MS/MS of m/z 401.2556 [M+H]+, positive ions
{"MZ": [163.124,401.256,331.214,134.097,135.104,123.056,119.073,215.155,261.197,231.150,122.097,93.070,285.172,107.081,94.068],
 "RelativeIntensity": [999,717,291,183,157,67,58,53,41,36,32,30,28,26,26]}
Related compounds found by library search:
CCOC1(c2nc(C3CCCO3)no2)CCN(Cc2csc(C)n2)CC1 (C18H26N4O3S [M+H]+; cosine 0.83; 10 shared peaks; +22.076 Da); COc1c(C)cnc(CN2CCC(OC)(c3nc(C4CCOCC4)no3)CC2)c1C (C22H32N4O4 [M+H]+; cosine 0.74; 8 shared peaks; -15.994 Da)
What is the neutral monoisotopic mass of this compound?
400.2474
Candidate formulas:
C22H32N4O3 (+2.2 ppm), C17H33ClN8O (+4.3 ppm), C17H38F2N4S2 (-5.7 ppm), C15H37FN6OS2 (+7.2 ppm), C19H34ClFN6 (-8.6 ppm); 52 CHNOPSFCl formulas within 10 ppm
Which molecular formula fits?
C22H32N4O3
Connectivity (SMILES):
CCOC1(c2nc(C3CCCO3)no2)CCN(Cc2cccc(C(C)C)n2)CC1
Instrument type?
Bruker timsTOF Pro 2
Energy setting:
stepped 20/40/60 eV
CCS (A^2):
206.5
